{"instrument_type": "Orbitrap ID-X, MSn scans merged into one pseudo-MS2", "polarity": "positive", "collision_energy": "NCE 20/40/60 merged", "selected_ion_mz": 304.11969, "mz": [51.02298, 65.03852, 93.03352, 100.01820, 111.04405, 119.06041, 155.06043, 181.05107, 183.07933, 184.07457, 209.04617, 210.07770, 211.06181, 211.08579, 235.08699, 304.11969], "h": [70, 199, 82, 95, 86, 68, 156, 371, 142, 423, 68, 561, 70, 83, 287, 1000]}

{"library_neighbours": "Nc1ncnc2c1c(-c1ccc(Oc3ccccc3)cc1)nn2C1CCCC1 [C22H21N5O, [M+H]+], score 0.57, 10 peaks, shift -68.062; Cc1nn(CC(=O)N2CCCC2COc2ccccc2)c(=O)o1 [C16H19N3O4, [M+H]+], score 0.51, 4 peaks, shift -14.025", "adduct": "[M+H]+", "formula": "C17H13N5O", "precursor_ion": "C17H14N5O+", "rdbe": "14", "smiles": "Nc1ncnc2n[nH]c(-c3ccc(Oc4ccccc4)cc3)c12"}
